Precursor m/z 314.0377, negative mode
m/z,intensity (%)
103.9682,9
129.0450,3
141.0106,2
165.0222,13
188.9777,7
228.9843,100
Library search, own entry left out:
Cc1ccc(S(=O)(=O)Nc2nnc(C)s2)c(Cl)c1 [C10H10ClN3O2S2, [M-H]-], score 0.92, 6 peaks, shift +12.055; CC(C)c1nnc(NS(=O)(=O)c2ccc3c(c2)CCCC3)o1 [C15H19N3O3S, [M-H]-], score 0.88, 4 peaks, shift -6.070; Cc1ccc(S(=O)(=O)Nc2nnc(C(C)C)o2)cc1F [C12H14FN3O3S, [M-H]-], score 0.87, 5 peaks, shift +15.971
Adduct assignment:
[M-H]-
exact_mass_neutral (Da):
315.0444
Chemical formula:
C12H14ClN3O3S
Assign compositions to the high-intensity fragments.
188.9777 C7H6ClO2S-
Elucidated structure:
c1(Cl)ccc(C)cc1S(=O)(=O)Nc1nnc(C(C)C)o1
MS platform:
Bruker timsTOF Pro 2
CE:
40 eV
CCS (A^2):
169.9
